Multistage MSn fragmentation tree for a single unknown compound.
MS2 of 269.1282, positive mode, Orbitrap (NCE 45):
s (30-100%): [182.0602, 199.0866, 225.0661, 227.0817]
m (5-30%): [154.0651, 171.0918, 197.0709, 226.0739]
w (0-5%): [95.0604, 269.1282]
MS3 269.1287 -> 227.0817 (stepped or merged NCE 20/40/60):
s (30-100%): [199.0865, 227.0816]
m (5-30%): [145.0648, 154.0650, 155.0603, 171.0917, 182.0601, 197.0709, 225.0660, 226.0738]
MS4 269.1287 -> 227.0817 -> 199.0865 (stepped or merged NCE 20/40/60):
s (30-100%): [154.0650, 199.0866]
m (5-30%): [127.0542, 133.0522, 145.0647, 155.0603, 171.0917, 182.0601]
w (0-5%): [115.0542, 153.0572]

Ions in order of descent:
C16H17N2O2+ -(C3H6)-> C13H11N2O2+ -(CO)-> C12H11N2O+
The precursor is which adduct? [M+H]+
What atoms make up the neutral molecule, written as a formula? C16H16N2O2
Structure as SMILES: CC(C)Oc1ccccc1-c1cnc2c(c1)CC(=O)N2
